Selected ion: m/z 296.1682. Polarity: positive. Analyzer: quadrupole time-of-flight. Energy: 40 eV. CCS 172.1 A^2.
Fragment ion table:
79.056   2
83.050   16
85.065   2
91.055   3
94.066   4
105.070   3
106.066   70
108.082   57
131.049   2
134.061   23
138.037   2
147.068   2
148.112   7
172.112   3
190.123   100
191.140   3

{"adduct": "[M+H]+", "formula": "C16H25NO2S", "smiles": "CC(C)(C)S(=O)Cc1cccc(NC(=O)CC(C)C)c1"}
